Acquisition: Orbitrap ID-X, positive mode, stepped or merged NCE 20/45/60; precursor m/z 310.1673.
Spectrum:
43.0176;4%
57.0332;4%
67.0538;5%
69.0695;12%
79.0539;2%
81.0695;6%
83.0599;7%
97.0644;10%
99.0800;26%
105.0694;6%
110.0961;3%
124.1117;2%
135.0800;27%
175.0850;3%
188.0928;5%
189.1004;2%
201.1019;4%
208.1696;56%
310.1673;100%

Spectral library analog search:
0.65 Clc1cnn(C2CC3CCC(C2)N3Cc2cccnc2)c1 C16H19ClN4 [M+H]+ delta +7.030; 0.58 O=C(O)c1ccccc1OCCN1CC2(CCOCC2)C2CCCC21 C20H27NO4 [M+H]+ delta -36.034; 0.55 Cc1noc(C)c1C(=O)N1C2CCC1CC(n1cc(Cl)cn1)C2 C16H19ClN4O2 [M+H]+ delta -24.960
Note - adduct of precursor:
[M+H]+
Formula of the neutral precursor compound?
C16H24ClN3O
Any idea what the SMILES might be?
Clc1cnn(C2CC3CCC(C2)N3CC2CCOCC2)c1
